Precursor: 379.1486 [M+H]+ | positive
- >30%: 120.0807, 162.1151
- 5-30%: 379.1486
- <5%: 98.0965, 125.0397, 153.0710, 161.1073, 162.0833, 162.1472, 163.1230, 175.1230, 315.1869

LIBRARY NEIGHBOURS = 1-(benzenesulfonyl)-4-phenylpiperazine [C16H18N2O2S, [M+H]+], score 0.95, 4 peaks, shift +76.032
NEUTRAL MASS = 378.1413
FORMULA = C19H23FN2O3S
SMILES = O=S(=O)(CCCOc1ccc(F)cc1)N1CCN(c2ccccc2)CC1
INSTRUMENT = Orbitrap ID-X
COLLISION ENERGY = NCE 30
